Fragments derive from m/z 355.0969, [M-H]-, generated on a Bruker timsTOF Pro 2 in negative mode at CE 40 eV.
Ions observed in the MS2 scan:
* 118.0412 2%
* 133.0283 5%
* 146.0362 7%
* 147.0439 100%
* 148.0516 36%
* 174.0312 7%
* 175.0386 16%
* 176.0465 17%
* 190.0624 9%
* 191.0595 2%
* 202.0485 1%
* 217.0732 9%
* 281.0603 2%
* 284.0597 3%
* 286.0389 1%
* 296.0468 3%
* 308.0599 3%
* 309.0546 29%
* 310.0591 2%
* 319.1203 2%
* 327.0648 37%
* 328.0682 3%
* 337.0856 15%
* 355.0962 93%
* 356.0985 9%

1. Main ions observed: 337.0856 C18H14ClN4O-; 327.0648 C16H12ClN4O2-; 309.0546 C16H10ClN4O-; 217.0732 C10H9N4O2-; 190.0624 C9H8N3O2-; 176.0465 C8H6N3O2-; 174.0312 C8H4N3O2-; 148.0516 C7H6N3O-
2. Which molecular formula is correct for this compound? C18H17ClN4O2
3. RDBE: 12
4. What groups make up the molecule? amide; phenol; benzene ring; pyridine; pyrrolidine; pyrazole; aryl chloride
5. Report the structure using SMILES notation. Cn1ncc2c(O)c(C(=O)N3CCCC3c3ccc(Cl)cc3)cnc21
